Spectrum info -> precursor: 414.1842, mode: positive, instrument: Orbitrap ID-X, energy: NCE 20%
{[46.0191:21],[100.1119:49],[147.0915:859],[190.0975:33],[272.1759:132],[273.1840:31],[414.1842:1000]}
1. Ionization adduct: [M+H]+
2. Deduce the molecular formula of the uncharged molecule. C22H27N3O3S
3. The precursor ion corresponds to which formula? C22H28N3O3S+
4. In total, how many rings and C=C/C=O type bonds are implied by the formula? 11
5. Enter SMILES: O=C(Nc1ccc2c(c1)CCCN2S(=O)(=O)c1ccccc1)NC1CCCCC1
